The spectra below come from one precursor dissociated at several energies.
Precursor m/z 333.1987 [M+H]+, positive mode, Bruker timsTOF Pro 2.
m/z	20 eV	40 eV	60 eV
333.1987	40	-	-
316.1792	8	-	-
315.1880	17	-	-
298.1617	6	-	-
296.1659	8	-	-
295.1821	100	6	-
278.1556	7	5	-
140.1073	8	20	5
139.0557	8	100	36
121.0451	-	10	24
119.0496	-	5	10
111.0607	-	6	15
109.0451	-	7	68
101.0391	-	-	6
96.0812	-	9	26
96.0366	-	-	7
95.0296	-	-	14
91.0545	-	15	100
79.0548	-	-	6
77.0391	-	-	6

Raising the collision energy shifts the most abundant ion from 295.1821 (C16H24FN2O2+) to 91.0545 (C7H7+).
- Fragment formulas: 315.1880 C16H25F2N2O2+; 295.1821 C16H24FN2O2+; 140.1073 C8H14NO+; 139.0557 C8H8FO+; 111.0607 C7H8F+; 109.0451 C7H6F+; 96.0812 C6H10N+; 91.0545 C7H7+
- Neutral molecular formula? C16H26F2N2O3
- In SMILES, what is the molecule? NC(=O)CC1CCCN(C(=O)C(F)(F)C2(O)CCCCC2)CC1
